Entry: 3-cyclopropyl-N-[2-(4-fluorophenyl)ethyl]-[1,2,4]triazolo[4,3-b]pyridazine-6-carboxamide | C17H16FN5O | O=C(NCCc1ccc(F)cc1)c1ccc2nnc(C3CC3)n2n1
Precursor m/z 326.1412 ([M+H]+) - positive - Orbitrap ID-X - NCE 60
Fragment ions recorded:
mass,Int.,label
161.082,27,C8H9N4+
151.061,6,
123.060,76,C8H8F+
105.045,7,
103.054,100,C8H7+
95.049,7,
94.040,2,
83.060,3,
79.029,7,
78.034,3,
68.049,3,
56.049,6,C3H6N+
